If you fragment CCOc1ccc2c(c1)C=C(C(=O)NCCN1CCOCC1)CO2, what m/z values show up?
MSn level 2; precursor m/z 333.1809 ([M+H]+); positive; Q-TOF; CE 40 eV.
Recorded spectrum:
m/z | height | ion
:--- | :--- | :---
147.045 | 69 | C9H7O2+
175.040 | 22 | C10H7O3+
175.076 | 88 | C11H11O2+
201.079 | 23 | C12H11NO2+
203.071 | 90 | C12H11O3+
217.075 | 36 | 
218.081 | 31 | C12H12NO3+
246.113 | 100 | C14H16NO3+
CCS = 188.3
